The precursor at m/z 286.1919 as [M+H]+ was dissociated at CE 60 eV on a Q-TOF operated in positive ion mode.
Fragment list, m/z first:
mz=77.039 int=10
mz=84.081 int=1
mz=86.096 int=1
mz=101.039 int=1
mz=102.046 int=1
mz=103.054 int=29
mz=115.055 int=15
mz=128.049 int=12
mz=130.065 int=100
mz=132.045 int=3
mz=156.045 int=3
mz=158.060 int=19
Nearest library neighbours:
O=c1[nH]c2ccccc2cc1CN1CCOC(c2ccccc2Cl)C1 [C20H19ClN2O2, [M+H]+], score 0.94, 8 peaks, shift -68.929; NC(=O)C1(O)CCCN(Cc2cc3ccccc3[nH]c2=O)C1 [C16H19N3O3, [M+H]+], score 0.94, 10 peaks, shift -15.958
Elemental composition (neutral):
C17H23N3O
Parent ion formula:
C17H24N3O+
What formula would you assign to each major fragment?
158.060 C10H8NO+, 156.045 C10H6NO+, 130.065 C9H8N+, 128.049 C9H6N+, 77.039 C6H5+
Which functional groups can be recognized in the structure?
tertiary amine; benzene ring; pyridine
Which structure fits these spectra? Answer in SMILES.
CCN1CCCN(Cc2cc3ccccc3[nH]c2=O)CC1
